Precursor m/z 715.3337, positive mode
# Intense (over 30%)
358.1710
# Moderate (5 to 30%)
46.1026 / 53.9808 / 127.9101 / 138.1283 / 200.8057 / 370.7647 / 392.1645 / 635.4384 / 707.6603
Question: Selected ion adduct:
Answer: [2M+H]+
Question: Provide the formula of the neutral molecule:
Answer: C18H23N5OS
Question: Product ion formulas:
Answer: 358.1710 C18H24N5OS+
Question: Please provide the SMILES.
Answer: CC(C(=O)Nc1sc2c(c1C#N)CCC(C(C)(C)C)C2)n1cncn1
Question: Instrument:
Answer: Bruker timsTOF Pro 2
Question: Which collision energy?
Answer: 60 eV
Question: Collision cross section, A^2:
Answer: 246.1
